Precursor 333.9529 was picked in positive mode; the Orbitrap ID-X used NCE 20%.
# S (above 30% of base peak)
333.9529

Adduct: [M+H]+
Neutral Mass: 332.9459
Formula: C14H8BrNO2S
Precursor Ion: C14H9BrNO2S+
